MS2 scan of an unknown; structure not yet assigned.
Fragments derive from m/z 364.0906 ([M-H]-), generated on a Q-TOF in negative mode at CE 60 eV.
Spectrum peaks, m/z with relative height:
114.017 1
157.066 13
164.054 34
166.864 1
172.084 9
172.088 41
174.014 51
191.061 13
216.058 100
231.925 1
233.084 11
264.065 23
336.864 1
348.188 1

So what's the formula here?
C15H19N5O2S2
SMILES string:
CC1CCc2c(sc3nc(SCC(=O)NC(=O)NC)nc(N)c23)C1
